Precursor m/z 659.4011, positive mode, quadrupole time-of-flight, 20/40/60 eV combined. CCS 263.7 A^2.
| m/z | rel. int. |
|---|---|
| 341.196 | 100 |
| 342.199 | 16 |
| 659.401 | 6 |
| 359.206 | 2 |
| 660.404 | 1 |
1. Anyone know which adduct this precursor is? [2M+Na]+
2. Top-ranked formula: C17H26N4O2
